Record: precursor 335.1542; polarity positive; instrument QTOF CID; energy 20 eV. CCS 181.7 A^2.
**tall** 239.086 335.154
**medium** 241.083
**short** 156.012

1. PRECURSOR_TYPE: [M+H]+
2. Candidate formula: C16H22N4O2S
3. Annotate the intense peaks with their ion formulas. 239.086 C11H15N2O2S+
4. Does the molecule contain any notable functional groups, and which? amide, methoxy, pyrrolidine, pyrazole, thiazole
5. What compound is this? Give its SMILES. COCc1nc(C(=O)N2CCCC2Cn2nc(C)cc2C)cs1
